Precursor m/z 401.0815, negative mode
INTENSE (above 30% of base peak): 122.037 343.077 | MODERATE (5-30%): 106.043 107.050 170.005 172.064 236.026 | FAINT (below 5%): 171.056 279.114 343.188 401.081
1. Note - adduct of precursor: [M-H]-
2. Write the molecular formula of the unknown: C19H18N2O6S
3. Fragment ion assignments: 343.077 C17H15N2O4S-, 170.005 C7H6O3S-, 122.037 C7H6O2-, 107.050 C7H7O-, 106.043 C7H6O-
4. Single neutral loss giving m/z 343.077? C2H2O2
5. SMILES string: Cc1cc(S(=O)(=O)Nc2ccc3oc(C4CC4)nc3c2)ccc1OCC(=O)O
6. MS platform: Bruker timsTOF Pro 2
7. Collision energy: stepped 20/40/60 eV
8. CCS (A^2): 189.6
